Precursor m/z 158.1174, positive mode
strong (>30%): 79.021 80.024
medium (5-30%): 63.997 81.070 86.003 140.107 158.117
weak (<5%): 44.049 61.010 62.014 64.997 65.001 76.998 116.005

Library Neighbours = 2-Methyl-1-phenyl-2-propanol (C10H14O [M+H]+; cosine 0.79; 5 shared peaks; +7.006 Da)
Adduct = [M+H]+
Neutral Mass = 157.1103
Formula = C8H15NO2
Instrument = Orbitrap ID-X
Collision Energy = NCE 30
